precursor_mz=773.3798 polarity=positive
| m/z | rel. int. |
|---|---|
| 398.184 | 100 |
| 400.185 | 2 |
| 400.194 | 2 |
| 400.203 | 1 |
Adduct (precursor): [2M+Na]+. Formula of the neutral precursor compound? C23H25N3O2. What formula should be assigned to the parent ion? C46H50N6NaO4+. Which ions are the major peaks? 398.184 C23H25N3NaO2+. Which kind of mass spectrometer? Bruker timsTOF Pro 2. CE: 60 eV. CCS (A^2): 278.9.
